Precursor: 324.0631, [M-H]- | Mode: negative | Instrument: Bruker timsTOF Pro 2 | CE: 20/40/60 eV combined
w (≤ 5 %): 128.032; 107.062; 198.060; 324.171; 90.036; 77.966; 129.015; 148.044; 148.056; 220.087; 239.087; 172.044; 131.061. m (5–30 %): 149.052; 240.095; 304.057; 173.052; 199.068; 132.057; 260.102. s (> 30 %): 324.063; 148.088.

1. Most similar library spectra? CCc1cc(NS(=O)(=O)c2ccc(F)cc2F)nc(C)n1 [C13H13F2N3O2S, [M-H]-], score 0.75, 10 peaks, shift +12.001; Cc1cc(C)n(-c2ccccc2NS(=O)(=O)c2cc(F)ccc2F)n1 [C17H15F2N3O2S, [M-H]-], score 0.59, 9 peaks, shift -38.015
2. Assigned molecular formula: C14H13F2N3O2S
3. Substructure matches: sulfonamide, benzene ring, pyrimidine, aryl fluoride
4. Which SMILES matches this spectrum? Cc1nc(NS(=O)(=O)c2cc(F)ccc2F)cc(C2CC2)n1
